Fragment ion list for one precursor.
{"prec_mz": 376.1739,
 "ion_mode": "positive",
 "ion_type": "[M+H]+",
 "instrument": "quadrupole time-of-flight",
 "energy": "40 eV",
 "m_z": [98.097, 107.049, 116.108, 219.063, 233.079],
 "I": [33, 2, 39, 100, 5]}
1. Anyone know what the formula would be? C18H24F3NO4
2. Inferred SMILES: COc1cc(CCC(=O)N2CC(C)OC(C)C2)ccc1OCC(F)(F)F
3. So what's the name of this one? 1-(2,6-dimethylmorpholin-4-yl)-3-[3-methoxy-4-(2,2,2-trifluoroethoxy)phenyl]propan-1-one
